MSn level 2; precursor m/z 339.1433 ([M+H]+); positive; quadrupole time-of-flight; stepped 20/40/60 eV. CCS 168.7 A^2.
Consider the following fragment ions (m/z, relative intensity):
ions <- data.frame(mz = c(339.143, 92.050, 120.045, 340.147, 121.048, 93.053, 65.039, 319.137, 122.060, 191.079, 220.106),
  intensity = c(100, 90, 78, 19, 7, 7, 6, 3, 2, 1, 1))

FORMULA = C16H17F3N4O
SMILES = Cc1ncccc1C(=O)N1CCCC(c2ncc(C(F)(F)F)[nH]2)C1
NAME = 2-methyl-3-{3-[5-(trifluoromethyl)-1H-imidazol-2-yl]piperidine-1-carbonyl}pyridine
